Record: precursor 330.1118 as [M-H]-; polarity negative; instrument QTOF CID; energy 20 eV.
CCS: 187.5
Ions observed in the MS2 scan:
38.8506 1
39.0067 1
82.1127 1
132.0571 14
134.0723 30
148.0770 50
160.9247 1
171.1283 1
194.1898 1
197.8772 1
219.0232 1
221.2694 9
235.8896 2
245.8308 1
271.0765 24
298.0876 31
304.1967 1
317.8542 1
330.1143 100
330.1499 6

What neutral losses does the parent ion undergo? CH4O (methanol) to 298.0876. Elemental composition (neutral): C16H18ClN5O. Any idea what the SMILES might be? COC1CC(c2nc(C)n[nH]2)N(Cc2ccc(Cl)cc2C#N)C1.
